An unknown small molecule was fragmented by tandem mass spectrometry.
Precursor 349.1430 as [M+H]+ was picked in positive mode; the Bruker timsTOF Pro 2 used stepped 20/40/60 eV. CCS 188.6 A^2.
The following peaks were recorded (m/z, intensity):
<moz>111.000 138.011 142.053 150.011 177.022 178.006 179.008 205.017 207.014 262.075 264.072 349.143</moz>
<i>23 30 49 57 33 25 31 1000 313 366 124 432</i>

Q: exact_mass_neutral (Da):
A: 348.1353
Q: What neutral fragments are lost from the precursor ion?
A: C4H9NO (morpholine) to 262.075
Q: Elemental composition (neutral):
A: C17H21ClN4O2
Q: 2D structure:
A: O=C(NCCCN1CCOCC1)c1cnn(-c2ccc(Cl)cc2)c1
